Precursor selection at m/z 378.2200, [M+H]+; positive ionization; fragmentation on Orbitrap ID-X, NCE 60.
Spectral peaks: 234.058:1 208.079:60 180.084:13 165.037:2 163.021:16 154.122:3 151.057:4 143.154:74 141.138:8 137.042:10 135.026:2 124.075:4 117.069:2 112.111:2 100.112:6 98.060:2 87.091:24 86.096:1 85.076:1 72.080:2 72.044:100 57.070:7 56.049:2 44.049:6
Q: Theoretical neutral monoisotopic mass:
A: 377.2137
Q: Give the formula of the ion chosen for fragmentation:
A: C20H32N3O2S+
Q: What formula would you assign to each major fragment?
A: 208.079 C11H14NOS+; 180.084 C10H14NS+; 163.021 C9H7OS+; 143.154 C8H19N2+; 141.138 C8H17N2+; 137.042 C8H9S+; 87.091 C4H11N2+; 72.044 C3H6NO+
Q: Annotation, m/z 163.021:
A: C9H7OS+
Q: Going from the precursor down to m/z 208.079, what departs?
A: C9H18N2O
Q: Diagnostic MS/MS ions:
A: 57.070 = butyl cation
Q: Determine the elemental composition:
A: C20H31N3O2S
Q: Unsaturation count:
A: 7
Q: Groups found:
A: amide, tertiary amine, piperazine, thiophene
Q: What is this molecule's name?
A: N,N-DIMETHYL-5-[4-(2-METHYLPROPYL)PIPERAZINE-1-CARBONYL]-4,5,6,7-TETRAHYDRO-1-BENZOTHIOPHENE-2-CARBOXAMIDE
Q: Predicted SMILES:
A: c12sc(C(=O)N(C)C)cc1CC(C(=O)N1CCN(CC(C)C)CC1)CC2
